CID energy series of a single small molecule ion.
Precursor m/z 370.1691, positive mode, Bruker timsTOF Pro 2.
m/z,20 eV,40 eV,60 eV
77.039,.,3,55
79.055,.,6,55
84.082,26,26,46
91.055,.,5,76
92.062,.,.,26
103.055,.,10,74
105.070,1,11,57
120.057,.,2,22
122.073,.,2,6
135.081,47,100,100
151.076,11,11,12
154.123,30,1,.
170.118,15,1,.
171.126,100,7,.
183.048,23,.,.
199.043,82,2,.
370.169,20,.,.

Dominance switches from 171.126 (C9H17NO2+) to 135.081 (C9H11O+) across the collision energy range.
Adduct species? [M+H]+
Exercise: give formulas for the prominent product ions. 199.043 C9H11O3S+; 183.048 C9H11O2S+; 171.126 C9H17NO2+; 170.118 C9H16NO2+; 154.123 C9H16NO+; 151.076 C9H11O2+; 135.081 C9H11O+; 120.057 C8H8O+
Give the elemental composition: C18H27NO5S
SMILES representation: C12(CCOC1)CN(S(=O)(=O)c1c(C)cc(OC)cc1C)CC(C)(C)O2
